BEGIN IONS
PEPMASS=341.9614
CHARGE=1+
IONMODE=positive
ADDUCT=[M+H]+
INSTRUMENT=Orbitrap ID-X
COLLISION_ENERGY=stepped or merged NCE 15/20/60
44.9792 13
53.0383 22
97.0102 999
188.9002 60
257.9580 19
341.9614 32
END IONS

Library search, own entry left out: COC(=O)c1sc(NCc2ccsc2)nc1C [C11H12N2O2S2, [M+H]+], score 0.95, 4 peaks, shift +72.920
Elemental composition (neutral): C13H12BrNOS2
Write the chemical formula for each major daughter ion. 188.9002 C5H2BrOS+, 97.0102 C5H5S+
Translate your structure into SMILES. O=C(c1cc(Br)cs1)N(Cc1ccsc1)C1CC1
